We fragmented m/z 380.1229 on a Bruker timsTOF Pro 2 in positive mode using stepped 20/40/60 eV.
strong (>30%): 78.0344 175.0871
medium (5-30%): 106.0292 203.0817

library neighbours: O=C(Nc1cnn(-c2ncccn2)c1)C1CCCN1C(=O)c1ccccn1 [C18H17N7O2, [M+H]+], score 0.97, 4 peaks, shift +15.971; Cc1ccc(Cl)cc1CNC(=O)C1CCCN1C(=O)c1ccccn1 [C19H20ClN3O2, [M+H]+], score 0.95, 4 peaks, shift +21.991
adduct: [M+H]+
neutral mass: 379.1144
formula: C18H16F3N3O3
fragments: 175.0871 C10H11N2O+, 106.0292 C6H4NO+, 78.0344 C5H4N+
smiles: O=C(Nc1ccc(OC(F)(F)F)cc1)C1CCCN1C(=O)c1ccccn1
name: (2S)-1-(pyridine-2-carbonyl)-N-[4-(trifluoromethoxy)phenyl]pyrrolidine-2-carboxamide
